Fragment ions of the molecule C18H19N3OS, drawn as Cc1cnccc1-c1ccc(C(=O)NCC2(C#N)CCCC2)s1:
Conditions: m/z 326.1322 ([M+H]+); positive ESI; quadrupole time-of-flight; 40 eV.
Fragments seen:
175.0454,100;
326.1324,47;
118.0655,13;
203.0405,9;
231.0589,7;
174.0377,5;
204.0719,3;
130.0652,3
CCS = 190.8
